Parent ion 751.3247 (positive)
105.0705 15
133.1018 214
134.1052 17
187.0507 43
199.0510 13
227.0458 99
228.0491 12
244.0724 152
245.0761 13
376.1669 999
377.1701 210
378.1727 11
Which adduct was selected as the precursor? [2M+H]+. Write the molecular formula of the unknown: C22H21N3O3. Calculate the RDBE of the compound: 14. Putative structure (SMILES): CCc1ccc(C(C)NC(=O)Cn2cnc3c(oc4ccccc43)c2=O)cc1. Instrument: Bruker timsTOF Pro 2. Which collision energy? stepped 20/40/60 eV. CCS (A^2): 265.8.
